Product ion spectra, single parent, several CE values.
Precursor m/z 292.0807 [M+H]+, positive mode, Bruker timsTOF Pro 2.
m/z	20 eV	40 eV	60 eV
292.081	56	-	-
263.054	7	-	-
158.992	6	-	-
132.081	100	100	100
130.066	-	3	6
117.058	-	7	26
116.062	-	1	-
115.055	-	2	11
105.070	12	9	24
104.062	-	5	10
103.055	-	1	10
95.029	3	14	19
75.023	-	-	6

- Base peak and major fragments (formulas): 117.058 C8H7N+, 115.055 C9H7+, 105.070 C8H9+, 104.062 C8H8+, 95.029 C6H4F+
- State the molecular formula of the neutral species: C15H14FNO2S
- Proposed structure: c12ccccc1CCN(S(=O)(=O)c1cccc(F)c1)C2
